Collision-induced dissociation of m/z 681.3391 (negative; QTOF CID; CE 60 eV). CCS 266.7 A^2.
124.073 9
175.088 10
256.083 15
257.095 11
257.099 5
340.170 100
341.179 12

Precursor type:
[2M-H]-
Computed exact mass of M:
341.1739
Chemical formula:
C19H23N3O3
Proposed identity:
1-(cyclopropylmethyl)-N-(1-methyl-2-oxo-1,2,3,4-tetrahydroquinolin-6-yl)-5-oxopyrrolidine-3-carboxamide
Structure, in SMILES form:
CN1C(=O)CCc2cc(NC(=O)C3CC(=O)N(CC4CC4)C3)ccc21
